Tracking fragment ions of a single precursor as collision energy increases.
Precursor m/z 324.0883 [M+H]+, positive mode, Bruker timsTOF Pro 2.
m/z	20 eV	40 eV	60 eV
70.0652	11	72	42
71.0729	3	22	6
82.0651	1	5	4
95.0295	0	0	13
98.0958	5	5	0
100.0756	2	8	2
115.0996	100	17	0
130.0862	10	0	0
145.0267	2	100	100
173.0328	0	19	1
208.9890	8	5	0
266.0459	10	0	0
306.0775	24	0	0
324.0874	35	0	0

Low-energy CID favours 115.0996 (C6H13NO+), whereas high-energy CID favours 145.0267 (C7H4F3+).
Q: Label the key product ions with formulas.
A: 306.0775 C13H15F3NO2S+, 145.0267 C7H4F3+, 115.0996 C6H13NO+, 71.0729 C4H9N+, 70.0652 C4H8N+
Q: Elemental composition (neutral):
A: C13H16F3NO3S
Q: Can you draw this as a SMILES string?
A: CC1CN(S(=O)(=O)c2ccc(C(F)(F)F)cc2)CC(C)O1
